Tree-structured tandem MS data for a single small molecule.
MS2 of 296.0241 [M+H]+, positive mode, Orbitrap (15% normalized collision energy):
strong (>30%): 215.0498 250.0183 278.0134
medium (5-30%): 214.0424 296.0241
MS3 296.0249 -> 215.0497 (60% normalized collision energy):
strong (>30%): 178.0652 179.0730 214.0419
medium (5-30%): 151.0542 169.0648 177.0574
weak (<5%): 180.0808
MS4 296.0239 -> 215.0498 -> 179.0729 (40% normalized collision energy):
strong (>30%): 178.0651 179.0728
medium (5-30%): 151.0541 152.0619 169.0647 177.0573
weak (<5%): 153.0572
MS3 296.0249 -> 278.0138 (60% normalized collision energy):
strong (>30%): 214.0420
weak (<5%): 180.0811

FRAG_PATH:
C14H12Cl2NO2+ -(CH2ClO2)-> C13H10ClN+ -(ClH)-> C13H9N+
C14H12Cl2NO2+ -(H2O)-> C14H10Cl2NO+
Determine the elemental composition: C14H11Cl2NO2
What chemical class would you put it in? Halobenzenes
Annotation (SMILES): O=C(O)Cc1ccccc1Nc1c(Cl)cccc1Cl
Give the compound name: diclofenac
